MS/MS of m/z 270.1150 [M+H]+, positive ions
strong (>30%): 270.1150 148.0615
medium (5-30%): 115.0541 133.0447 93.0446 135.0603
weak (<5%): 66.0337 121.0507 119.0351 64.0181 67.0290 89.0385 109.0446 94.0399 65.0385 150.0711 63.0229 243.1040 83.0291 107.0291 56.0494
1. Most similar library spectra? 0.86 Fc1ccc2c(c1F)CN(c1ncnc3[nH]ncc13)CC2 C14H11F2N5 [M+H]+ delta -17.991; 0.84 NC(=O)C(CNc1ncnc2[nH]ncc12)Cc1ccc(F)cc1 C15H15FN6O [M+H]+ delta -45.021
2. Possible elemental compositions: C14H12FN5 (+0.2 ppm), C7H20N5O2PS (+0.7 ppm), C10H17F2NO5 (+0.9 ppm), C11H21F2NS2 (-2.3 ppm), C11H13F2N5O (-4.1 ppm); 7 CHNOPSFCl formulas within 5 ppm
3. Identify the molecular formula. C14H12FN5
4. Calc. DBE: 11
5. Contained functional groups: benzene ring, pyrazole, pyrimidine, aryl fluoride
6. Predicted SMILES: Fc1cccc2c1CN(c1ncnc3[nH]ncc13)CC2
7. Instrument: Orbitrap ID-X, MSn scans merged into one pseudo-MS2
8. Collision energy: NCE 20/40/60 merged
